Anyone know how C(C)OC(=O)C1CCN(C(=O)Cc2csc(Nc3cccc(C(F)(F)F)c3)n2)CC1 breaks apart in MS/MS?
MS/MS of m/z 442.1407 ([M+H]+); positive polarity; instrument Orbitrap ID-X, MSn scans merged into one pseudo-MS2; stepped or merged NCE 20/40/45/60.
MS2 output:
+++ [30-100%]: m/z 84.0806 [C5H10N+] / 112.0755 [C6H10NO+] / 158.1174 [C8H16NO2+] / 257.0353 [C11H8F3N2S+] / 442.1403 [C20H23F3N3O3S+]
++ [5-30%]: m/z 44.9793 / 55.0542 [C4H7+] / 56.0494 [C3H6N+] / 70.9948 / 94.0650 [C6H8N+] / 128.0703 [C6H10NO2+] / 145.0258 [C7H4F3+] / 156.1017 [C8H14NO2+] / 188.0400 [C10H8N2S+] / 189.9931 / 213.0633 / 217.0041 / 218.0120 / 237.0291 [C11H7F2N2S+] / 285.0305 [C12H8F3N2OS+]
